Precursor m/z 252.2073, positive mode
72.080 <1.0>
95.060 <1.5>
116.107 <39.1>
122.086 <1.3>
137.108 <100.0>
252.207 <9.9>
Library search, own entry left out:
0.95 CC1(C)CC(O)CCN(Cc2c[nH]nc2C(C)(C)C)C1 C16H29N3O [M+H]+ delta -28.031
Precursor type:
[M+H]+
Formulas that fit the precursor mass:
C14H25N3O (+1.0 ppm), C11H26FN3O2 (-3.5 ppm), C7H22FN9 (+7.2 ppm)
Give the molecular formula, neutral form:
C14H25N3O
Which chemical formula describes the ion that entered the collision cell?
C14H26N3O+
Fragmentation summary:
137.108 C8H13N2+; 116.107 C6H14NO+
Precursor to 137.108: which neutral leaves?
C6H13NO
What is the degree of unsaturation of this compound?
4
Which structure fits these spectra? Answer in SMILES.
CC1CN(Cc2c[nH]nc2C(C)(C)C)CCCO1
What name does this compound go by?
4-[(3-tert-butyl-1H-pyrazol-4-yl)methyl]-2-methyl-1,4-oxazepane
Which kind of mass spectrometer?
Bruker timsTOF Pro 2
CE:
20 eV
CCS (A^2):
158.7
